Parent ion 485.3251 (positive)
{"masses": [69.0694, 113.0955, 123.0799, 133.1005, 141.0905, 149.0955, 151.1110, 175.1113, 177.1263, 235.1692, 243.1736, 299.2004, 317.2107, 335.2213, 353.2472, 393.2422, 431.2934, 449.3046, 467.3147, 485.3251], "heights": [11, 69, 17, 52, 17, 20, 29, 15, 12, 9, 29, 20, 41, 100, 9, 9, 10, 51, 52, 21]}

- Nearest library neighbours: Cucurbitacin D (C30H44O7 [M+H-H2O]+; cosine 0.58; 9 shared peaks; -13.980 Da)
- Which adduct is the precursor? [M+H-2H2O]+
- Which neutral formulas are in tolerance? C30H48O7 (-2.0 ppm), C26H45ClN8O (-2.9 ppm), C26H49F5O2S (+3.1 ppm), C28H48ClF3N2O (-3.4 ppm); 52 CHNOPSFCl formulas within 5 ppm
- Based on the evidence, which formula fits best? C30H48O7
- Major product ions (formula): 335.2213 C20H31O4+, 133.1005 C10H13+, 113.0955 C7H13O+
- What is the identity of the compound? Cucurbitacin IIb
- Deduced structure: C1(O)C(O)CC2C(=CCC3C2(C)C(=O)CC2(C)C(C(C)(O)C(=O)CCC(C)(C)O)C(O)CC32C)C1(C)C
- Which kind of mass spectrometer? Orbitrap ID-X
- Collision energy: 20% (normalized)
